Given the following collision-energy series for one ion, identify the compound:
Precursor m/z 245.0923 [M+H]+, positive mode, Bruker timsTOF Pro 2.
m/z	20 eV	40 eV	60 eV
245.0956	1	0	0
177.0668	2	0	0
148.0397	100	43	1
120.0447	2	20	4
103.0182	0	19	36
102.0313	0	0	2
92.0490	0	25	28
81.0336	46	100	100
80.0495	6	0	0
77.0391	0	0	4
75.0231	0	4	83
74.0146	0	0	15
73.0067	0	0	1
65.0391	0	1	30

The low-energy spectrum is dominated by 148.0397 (C8H6NO2+), the high-energy spectrum by 81.0336 (C5H5O+).
Fragments	148.0397 C8H6NO2+; 120.0447 C7H6NO+; 103.0182 C7H3O+; 92.0490 C6H6N+; 81.0336 C5H5O+; 75.0231 C6H3+; 74.0146 C6H2+; 65.0391 C5H5+
Formula	C13H12N2O3
Smiles	NC(=O)c1cccc(C(=O)NCc2ccoc2)c1
